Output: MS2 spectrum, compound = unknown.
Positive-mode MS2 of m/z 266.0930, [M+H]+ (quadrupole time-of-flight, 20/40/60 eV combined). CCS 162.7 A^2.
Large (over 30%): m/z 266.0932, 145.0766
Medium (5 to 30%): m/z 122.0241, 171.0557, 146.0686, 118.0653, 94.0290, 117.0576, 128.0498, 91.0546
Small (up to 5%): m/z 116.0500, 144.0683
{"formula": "C15H11N3O2", "groups": "amide; phenol; benzene ring; pyridine", "smiles": "O=C(Nc1cnc2ccccc2c1)c1ccc(O)nc1"}
